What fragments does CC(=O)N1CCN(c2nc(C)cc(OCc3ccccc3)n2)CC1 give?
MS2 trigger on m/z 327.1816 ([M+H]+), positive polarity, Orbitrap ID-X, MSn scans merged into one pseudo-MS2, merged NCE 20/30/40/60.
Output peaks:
{"peaks": [[41.0386,2],[51.0229,5],[63.0229,5],[65.0385,38],[91.0541,100],[150.0662,2],[164.0819,3],[193.1085,5],[235.1191,4],[242.1290,7],[285.1714,2],[327.1818,14]]}
